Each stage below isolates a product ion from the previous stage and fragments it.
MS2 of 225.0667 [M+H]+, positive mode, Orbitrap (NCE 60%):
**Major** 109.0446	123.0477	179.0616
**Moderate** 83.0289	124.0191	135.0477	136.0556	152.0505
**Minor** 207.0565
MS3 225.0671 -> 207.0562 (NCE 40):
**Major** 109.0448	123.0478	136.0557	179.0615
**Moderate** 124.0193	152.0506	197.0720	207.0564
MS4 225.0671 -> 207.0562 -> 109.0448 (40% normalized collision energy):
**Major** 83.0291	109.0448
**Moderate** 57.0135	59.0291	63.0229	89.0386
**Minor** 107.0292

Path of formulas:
C10H10FN2O3+ -(H2O)-> C10H8FN2O2+
- What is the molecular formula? C10H9FN2O3
- Which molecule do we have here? 2-fluoro-5-(2-oxoimidazolidin-1-yl)benzoic acid
- Structure, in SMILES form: O=C(O)c1cc(N2CCNC2=O)ccc1F
